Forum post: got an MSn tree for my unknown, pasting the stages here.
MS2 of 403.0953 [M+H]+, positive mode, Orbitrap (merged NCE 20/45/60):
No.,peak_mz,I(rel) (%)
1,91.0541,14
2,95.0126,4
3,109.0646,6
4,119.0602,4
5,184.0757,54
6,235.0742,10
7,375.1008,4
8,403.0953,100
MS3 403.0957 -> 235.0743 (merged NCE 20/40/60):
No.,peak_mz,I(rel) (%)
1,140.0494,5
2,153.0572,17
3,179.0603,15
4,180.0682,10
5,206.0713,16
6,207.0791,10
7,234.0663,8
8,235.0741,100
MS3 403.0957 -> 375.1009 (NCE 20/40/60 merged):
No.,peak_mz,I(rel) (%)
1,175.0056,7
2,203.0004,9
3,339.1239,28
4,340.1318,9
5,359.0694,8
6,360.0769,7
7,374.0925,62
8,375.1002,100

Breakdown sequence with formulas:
C22H16ClN4O2+ -(CO)-> C21H16ClN4O+
Formula: C22H15ClN4O2
Smiles: c1ccc(-n2ncc3c(=O)n(-c4cccc(C)c4)c(-c4ccco4)nc32)c(Cl)c1
